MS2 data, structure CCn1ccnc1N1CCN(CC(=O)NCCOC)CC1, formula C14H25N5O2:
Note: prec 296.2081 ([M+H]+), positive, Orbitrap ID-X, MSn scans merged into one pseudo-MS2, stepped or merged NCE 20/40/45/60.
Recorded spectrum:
peak,Ion m/z,RA
1,57.0447,7
2,70.0648,4
3,80.0491,5
4,81.0446,3
5,82.0648,18
6,83.0477,2
7,84.0555,17
8,108.0554,8
9,110.0710,6
10,112.0867,40
11,124.0866,4
12,136.0867,19
13,138.1023,17
14,193.1446,18
15,296.2081,100
